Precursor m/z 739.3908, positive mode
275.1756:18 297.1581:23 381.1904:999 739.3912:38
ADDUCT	[2M+Na]+
FORMULA	C19H26N4O3
FRAGMENTS	381.1904 C19H26N4NaO3+
SMILES	Cc1nc(C2(NC(=O)c3noc4c3CCCCC4)CCCCCC2)no1
NAME	N-[1-(5-methyl-1,2,4-oxadiazol-3-yl)cycloheptyl]-4H,5H,6H,7H,8H-cyclohepta[d][1,2]oxazole-3-carboxamide
INSTRUMENT	Bruker timsTOF Pro 2
COLLISION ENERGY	stepped 20/40/60 eV
CCS	273.7
